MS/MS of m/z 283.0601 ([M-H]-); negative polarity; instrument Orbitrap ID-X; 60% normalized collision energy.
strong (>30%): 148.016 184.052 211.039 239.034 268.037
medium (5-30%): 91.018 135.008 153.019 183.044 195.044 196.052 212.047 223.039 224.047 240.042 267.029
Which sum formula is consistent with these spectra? C16H12O5
SMILES: c1(-c2coc3cc(O)ccc3c2=O)ccc(O)c(OC)c1
Structure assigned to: 3'-Methoxydaidzein
In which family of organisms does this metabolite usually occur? Fabaceae
